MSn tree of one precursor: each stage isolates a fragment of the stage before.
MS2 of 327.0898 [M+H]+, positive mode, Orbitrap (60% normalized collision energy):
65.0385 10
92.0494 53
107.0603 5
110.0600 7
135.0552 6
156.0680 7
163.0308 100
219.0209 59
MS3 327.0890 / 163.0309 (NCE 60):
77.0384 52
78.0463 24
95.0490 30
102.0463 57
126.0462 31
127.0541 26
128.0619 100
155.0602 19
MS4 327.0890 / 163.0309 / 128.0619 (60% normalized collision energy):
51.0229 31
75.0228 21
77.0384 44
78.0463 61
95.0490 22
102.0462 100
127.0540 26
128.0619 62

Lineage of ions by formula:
C18H16ClN2O2+, minus C8H8N2O2 gives C10H8Cl+, minus Cl gives C10H8+
FORMULA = C18H15ClN2O2
SMILES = Cc1ccc(-c2ccc(C(=O)NCc3cccnc3)o2)cc1Cl
